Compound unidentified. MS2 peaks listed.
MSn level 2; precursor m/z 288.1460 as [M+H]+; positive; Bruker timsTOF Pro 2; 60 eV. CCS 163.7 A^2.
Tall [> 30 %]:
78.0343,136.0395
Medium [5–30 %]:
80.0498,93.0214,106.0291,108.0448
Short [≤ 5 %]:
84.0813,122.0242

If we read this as [M+H]+, the neutral should be 288.1460 - 1.0073 = 287.1387 Da.
18 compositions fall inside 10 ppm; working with C14H17N5O2 (+1.7 ppm; RDBE 9).
Interpreting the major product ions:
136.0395 C7H6NO2+, loss of C7H12N4
108.0448 C6H6NO+, loss of C8H12N4O
106.0291 C6H4NO+, loss of C8H14N4O
93.0214 C3HN4+, loss of C11H17NO2
80.0498 C5H6N+, loss of C9H12N4O2
78.0343 C5H4N+, loss of C9H14N4O2
Which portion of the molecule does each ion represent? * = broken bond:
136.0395 *C(=O)c1cccnc1OC
108.0448 *c1cccnc1OC
106.0291 *c1cccnc1OC
78.0343 *c1cccnc1*
Formula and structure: C14H17N5O2; COc1ncccc1C(=O)N1CCCCC1c1nc[nH]n1
